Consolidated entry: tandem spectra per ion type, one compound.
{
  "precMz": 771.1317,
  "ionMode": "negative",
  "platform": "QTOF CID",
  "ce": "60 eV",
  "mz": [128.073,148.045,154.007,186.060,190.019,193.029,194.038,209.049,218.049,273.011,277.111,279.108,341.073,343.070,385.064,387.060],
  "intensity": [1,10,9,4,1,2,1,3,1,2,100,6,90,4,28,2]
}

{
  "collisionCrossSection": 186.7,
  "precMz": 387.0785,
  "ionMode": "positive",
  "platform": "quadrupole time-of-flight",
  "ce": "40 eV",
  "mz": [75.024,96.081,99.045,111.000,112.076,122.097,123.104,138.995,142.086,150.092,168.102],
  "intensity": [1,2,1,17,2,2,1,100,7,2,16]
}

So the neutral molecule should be 386.0695 from 771.1317 as [2M-H]-, 386.0712 from 387.0785 as [M+H]+.
Q: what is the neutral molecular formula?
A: C16H19ClN2O5S
Q: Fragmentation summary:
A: from the [M+H]+ precursor, 138.995 C7H4ClO+; 111.000 C6H4Cl+
Q: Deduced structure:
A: C1(C(=O)O)CCCN(S(=O)(=O)C2CN(C(=O)c3cccc(Cl)c3)C2)C1
